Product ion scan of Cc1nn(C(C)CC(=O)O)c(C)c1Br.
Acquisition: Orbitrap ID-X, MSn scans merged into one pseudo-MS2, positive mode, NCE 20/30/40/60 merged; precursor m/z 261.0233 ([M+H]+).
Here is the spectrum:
174.987[100]
69.033[73]
95.060[61]
261.023[49]
96.068[46]
243.013[27]
201.002[25]
80.049[12]
122.084[8]
43.018[8]
87.044[7]
54.034[6]
